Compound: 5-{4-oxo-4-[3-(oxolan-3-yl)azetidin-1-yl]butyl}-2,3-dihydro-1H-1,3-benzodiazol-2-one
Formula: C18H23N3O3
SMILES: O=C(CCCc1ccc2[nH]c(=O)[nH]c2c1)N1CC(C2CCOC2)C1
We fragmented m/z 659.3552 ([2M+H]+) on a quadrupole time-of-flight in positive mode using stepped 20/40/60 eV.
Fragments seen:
> 30 %: 330.1813 [C18H24N3O3+]
5–30 %: 128.1074 [C7H14NO+] 203.0824 [C11H11N2O2+]
≤ 5 %: 181.0409 296.1400 [C17H18N3O2+]
CCS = 239.3
